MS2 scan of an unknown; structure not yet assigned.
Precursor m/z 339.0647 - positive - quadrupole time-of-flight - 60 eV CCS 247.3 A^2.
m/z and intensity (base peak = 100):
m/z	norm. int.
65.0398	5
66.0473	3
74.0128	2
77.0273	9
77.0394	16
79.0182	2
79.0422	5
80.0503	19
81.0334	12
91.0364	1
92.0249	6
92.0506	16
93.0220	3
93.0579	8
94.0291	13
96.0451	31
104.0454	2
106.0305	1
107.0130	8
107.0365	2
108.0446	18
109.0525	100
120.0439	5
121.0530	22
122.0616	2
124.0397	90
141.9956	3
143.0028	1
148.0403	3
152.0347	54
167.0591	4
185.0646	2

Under [M+H]+, neutral M equals 339.0647 - 1.0073 = 338.0574 Da.
Elemental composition C14H14N2O6S (+0.5 ppm, RDBE 9), picked from 122 formulas within 10 ppm.
Working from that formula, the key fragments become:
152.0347 C7H6NO3+, loss of C7H9NO3S
124.0397 C6H6NO2+, loss of C8H9NO4S
121.0530 C7H7NO+, loss of C7H8NO5S
109.0525 C6H7NO+, loss of C8H8NO5S
96.0451 C5H6NO+, loss of C9H9NO5S
Identified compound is 4-methoxy-3-(6-methoxypyridine-3-sulfonamido)benzoic acid; C14H14N2O6S; n1cc(S(=O)(=O)Nc2cc(C(=O)O)ccc2OC)ccc1OC
